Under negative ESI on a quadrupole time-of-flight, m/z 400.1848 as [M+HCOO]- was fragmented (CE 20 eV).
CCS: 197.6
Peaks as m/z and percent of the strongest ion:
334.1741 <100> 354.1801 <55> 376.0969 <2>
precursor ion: C19H25F3N3O3-
neutral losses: CH2O2 (formic acid from the adduct) to 354.1801
formula: C18H24F3N3O
smiles: O=C(NC1CCN(c2ccccc2)CC1)N1CCCC(C(F)(F)F)C1
